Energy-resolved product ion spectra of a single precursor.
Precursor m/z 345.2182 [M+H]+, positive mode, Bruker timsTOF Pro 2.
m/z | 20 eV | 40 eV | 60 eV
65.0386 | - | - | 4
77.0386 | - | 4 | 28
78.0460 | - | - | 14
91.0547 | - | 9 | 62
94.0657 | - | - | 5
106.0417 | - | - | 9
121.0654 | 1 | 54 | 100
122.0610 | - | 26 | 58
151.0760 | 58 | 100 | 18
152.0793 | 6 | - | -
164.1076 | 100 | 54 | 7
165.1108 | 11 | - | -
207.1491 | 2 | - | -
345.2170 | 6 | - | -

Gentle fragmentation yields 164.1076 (C10H14NO+) as the main ion, while stronger fragmentation makes 121.0654 (C8H9O+) the main ion.
Determine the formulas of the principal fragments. 164.1076 C10H14NO+, 151.0760 C9H11O2+, 122.0610 C7H8NO+, 121.0654 C8H9O+, 91.0547 C7H7+, 78.0460 C6H6+, 77.0386 C6H5+. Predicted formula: C20H28N2O3. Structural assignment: COc1ccc(CN(C)C(=O)c2cc(C)n(C(C)C)c2C)c(OC)c1.
